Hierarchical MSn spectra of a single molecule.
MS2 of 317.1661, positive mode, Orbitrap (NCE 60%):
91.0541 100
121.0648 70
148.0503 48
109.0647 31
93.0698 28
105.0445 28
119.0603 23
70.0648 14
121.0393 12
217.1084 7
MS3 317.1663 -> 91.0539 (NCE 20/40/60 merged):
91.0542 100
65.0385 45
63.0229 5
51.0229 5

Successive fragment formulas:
C18H22FN2O2+ -(C11H15FN2O2)-> C7H7+
Question: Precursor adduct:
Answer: [M+H]+
Question: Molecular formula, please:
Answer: C18H21FN2O2
Question: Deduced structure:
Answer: c1nc(OCC2CCN(Cc3ccccc3OC)C2)ccc1F
Question: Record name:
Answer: 5-fluoro-2-({1-[(2-methoxyphenyl)methyl]pyrrolidin-3-yl}methoxy)pyridine
